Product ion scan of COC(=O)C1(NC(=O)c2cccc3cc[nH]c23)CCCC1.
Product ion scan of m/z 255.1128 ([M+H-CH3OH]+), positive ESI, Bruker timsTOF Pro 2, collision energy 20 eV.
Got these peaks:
- Intense: 144.045 [C9H6NO+]
- Moderate: 227.116
- Faint: 184.114
